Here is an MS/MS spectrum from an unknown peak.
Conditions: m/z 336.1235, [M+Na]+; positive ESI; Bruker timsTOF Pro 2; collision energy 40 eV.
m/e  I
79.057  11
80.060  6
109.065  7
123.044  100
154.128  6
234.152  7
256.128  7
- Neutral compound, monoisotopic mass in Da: 313.1348
- Precursor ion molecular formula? C15H23NNaO4S+
- Neutral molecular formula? C15H23NO4S
- Annotated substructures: amide; furan
- Connectivity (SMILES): Cc1cc(C)c(C(=O)N(C)C2CCCCC2S(C)(=O)=O)o1
